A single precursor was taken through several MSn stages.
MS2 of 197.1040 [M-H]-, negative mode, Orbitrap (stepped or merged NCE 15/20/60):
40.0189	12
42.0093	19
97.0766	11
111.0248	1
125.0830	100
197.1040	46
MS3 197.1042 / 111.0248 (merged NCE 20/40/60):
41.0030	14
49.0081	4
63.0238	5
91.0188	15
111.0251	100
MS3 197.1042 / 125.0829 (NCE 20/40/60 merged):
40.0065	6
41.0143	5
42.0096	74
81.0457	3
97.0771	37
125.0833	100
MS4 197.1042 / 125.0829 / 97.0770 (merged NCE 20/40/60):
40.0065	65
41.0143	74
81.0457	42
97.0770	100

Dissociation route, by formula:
C8H13N4O2-, minus C3H4O2 gives C5H9N4-, minus N2 gives C5H9N2-
Proposed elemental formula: C8H14N4O2. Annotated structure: CC(C(=O)O)n1nnnc1C(C)(C)C.
